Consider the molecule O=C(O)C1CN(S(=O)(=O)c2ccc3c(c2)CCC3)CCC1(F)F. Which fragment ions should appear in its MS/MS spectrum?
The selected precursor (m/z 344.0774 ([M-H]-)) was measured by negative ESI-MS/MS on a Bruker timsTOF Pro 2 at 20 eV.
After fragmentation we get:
344.0775(5) <C15H16F2NO4S->
300.0875(87) <C14H16F2NO2S->
280.0822(100)
260.0750(7) <C14H14NO2S->
180.0251(7)
Ion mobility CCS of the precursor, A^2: 169.0
